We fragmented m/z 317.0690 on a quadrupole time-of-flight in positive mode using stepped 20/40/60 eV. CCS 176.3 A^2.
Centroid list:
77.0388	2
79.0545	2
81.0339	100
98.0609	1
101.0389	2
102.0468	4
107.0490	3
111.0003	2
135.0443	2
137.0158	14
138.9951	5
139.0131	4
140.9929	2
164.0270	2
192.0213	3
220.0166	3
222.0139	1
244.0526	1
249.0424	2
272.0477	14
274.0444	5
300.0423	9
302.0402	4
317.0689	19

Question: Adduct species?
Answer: [M+H]+
Question: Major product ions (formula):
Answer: 300.0423 C16H11ClNO3+, 220.0166 C11H7ClNO2+, 81.0339 C5H5O+
Question: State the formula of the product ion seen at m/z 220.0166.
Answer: C11H7ClNO2+
Question: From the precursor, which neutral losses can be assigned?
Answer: H3N (ammonia) to 300.0423
Question: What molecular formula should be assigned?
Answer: C16H13ClN2O3
Question: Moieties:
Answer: amide; benzene ring; furan; aryl chloride
Question: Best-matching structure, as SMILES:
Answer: O=C(Cc1coc(-c2ccc(Cl)cc2)n1)NCc1ccoc1
